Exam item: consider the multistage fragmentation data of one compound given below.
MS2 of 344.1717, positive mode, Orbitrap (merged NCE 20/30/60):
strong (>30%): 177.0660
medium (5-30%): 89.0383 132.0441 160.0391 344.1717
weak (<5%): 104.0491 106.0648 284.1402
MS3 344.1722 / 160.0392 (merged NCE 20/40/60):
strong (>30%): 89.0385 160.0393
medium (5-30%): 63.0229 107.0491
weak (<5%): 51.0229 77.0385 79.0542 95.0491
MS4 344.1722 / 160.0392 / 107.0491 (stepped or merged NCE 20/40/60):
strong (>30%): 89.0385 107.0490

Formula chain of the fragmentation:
C17H22N5O3+, minus C8H16N4O gives C9H6NO2+
{"adduct": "[M+H]+", "formula": "C17H21N5O3", "smiles": "Cc1noc(C2CCN(C(=O)c3ccc(CNC(N)=O)cc3)CC2)n1"}
